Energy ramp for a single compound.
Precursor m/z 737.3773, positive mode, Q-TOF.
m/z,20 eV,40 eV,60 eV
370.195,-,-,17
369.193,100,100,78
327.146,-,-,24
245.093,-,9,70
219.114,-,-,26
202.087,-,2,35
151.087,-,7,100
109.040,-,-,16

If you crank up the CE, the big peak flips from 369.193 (C20H25N4O3+) to 151.087 (C8H11N2O+).
Q: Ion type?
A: [2M+H]+
Q: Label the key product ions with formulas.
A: 369.193 C20H25N4O3+; 327.146 C17H19N4O3+; 245.093 C13H13N2O3+; 219.114 C12H15N2O2+; 202.087 C12H12NO2+; 151.087 C8H11N2O+; 109.040 C5H5N2O+
Q: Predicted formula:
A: C20H24N4O3
Q: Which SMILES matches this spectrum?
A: CC(C)n1ncc(C(=O)N2CCc3c(cccc3N3CCOC3=O)C2)c1C
